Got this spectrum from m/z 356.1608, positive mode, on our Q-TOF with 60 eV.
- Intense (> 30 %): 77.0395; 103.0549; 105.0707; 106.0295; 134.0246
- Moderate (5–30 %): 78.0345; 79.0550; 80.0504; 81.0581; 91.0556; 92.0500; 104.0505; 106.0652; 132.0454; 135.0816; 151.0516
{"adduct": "[M+H]+", "neutral_mass": "355.1532", "precursor_ion": "C19H22N3O4+", "fragments": "134.0246 C7H4NO2+; 106.0295 C6H4NO+; 105.0707 C8H9+", "diagnostic_ions": "77.0395 = phenyl", "formula": "C19H21N3O4", "rdbe": "11", "groups": "amide, benzene ring, pyrrolidine", "smiles": "Cc1ccc(OCC(=O)N2CC3CC2C3c2ocnc2C(N)=O)cc1C"}
